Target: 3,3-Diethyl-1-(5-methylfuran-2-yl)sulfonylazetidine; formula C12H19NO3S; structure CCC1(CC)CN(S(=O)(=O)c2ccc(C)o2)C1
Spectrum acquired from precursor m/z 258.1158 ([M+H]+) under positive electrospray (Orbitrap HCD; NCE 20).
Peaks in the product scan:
>30%: m/z 144.9951 [C5H5O3S+] 174.0218 [C6H8NO3S+]
5-30%: m/z 258.1160 [C12H20NO3S+] 55.0540 [C4H7+] 97.0281 97.1009 [C7H13+]
<5%: m/z 95.0488 112.1117 [C7H14N+] 194.1534 69.0696 [C5H9+]
